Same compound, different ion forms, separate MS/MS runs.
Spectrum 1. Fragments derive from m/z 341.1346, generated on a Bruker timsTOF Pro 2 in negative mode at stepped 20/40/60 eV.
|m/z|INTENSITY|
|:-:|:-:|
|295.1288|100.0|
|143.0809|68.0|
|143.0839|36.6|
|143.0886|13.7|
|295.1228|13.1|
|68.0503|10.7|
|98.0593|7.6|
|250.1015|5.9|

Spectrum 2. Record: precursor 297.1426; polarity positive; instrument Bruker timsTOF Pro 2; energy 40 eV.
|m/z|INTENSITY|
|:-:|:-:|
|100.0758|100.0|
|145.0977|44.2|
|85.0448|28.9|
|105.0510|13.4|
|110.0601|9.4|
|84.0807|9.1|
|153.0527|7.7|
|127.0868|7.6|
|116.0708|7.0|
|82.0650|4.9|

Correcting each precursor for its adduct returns 296.1364 from 341.1346 as [M+HCOO]-, 296.1353 from 297.1426 as [M+H]+.
Q: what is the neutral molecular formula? C12H19F3N2O3
Major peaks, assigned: from the [M+H]+ precursor, 145.0977 C6H13N2O2+, 110.0601 C6H8NO+, 105.0510 C5H7F2+, 100.0758 C5H10NO+, 85.0448 C5H6F+
Compound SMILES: CC(C)(CC(=O)N1CCCC(O)(C(N)=O)C1)C(F)(F)F
Compound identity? 3-hydroxy-1-(4,4,4-trifluoro-3,3-dimethylbutanoyl)piperidine-3-carboxamide
